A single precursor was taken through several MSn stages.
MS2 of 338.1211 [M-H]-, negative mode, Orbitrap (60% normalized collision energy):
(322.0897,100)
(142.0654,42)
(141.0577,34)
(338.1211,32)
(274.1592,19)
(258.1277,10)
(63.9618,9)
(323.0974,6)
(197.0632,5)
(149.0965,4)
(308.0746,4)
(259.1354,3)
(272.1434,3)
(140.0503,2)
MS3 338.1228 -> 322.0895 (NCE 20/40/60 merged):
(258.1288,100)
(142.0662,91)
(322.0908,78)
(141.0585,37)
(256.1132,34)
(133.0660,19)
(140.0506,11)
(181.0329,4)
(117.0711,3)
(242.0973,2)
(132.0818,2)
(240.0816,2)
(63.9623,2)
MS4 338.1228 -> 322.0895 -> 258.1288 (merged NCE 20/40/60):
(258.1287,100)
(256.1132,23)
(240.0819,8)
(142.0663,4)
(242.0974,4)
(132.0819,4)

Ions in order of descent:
C20H20NO2S- -(CH4)-> C19H16NO2S-
1. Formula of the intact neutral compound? C20H21NO2S
2. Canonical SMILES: CC(C)(C)c1ccc(S(=O)(=O)Nc2ccc3ccccc3c2)cc1
